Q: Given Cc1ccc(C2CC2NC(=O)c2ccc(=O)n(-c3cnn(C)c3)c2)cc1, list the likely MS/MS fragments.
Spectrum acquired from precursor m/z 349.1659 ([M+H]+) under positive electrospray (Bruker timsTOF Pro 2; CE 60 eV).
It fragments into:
{78.0349, 16.0} = C5H4N+;
{91.0547, 73.7} = C7H7+;
{95.0134, 21.4};
{104.0503, 18.1};
{105.0461, 48.2} = C6H5N2+;
{105.0709, 25.5} = C8H9+;
{108.0564, 100.0};
{115.0553, 34.2} = C9H7+;
{116.0628, 48.1} = C9H8+;
{119.0612, 30.4} = C7H7N2+;
{120.0471, 17.1};
{129.0706, 20.8} = C10H9+;
{131.0872, 28.2} = C10H11+;
{133.0416, 31.5} = C7H5N2O+;
{134.0721, 17.6} = C7H8N3+;
{146.0709, 72.1} = C8H8N3+;
{159.0433, 16.5};
{174.0677, 79.8} = C9H8N3O+
CCS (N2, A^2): 182.3
